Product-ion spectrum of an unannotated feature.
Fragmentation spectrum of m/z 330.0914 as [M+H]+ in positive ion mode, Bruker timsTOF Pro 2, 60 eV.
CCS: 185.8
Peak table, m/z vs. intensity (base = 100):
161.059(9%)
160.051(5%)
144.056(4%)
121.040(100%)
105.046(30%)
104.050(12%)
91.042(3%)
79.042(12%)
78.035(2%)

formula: C16H15N3O3S
groups: aniline nitrogen, sulfonamide, benzene ring, pyridine
smiles: Cc1ccc(C)c(S(=O)(=O)Nc2cc(-c3cccnc3)on2)c1
